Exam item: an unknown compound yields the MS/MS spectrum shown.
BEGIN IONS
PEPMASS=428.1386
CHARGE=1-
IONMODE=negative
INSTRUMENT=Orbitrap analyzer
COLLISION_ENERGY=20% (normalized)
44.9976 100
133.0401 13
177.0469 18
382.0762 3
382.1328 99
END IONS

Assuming [M+HCOO]-, subtracting the adduct gives 428.1386 - 44.9982 = 383.1404 Da for the neutral.
51 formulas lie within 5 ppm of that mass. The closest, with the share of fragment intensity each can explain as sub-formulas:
C21H22ClN3O2 +0.9 ppm, 99%
C16H23Cl2N7 +3.1 ppm, 99%
C17H15F2N9 -3.8 ppm, 100%
Candidates C21H22ClN3O2 and C17H15F2N9 explain the spectrum equally; C21H22ClN3O2 is correct (+0.9 ppm, RDBE 12).
Taking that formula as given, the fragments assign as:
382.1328 C21H21ClN3O2-, loss of formic acid from the adduct (CH2O2)
177.0469 C11H10Cl-, loss of C11H13N3O4
133.0401 C7H5N2O-, loss of C15H18ClNO3
Note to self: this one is C(Cn1cc(-c2ccco2)cn1)NC(=O)C1(c2ccc(Cl)cc2)CCCC1, C21H22ClN3O2.
